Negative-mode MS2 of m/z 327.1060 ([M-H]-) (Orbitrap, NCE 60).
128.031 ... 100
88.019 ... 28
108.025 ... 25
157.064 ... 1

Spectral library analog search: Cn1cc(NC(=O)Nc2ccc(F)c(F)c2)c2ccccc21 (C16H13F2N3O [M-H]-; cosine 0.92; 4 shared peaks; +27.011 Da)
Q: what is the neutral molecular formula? C17H14F2N4O
Exercise: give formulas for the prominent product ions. 128.031 C6H4F2N-; 108.025 C6H3FN-; 88.019 C6H2N-
Please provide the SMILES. Cn1ncc(NC(=O)Nc2ccc(F)cc2F)c1-c1ccccc1
